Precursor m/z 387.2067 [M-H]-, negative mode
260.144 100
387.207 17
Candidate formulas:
C17H32N4O4S (-1.2 ppm), C14H34Cl2N6O2 (+5.0 ppm), C20H34ClFN2S (+6.3 ppm), C12H30ClFN8O3 (+6.8 ppm); 65 CHNOPSFCl formulas within 10 ppm
Molecular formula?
C17H32N4O4S
Label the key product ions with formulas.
260.144 C11H22N3O2S-
Mass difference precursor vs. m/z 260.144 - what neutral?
C6H9NO2
Deduced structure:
CN(C1CCCCC1)S(=O)(=O)N1CCN(C(=O)NC2CCOCC2)CC1
Which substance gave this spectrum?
4-[cyclohexyl(methyl)sulfamoyl]-N-(oxan-4-yl)piperazine-1-carboxamide
MS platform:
Bruker timsTOF Pro 2
CE:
20 eV
CCS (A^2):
195.5
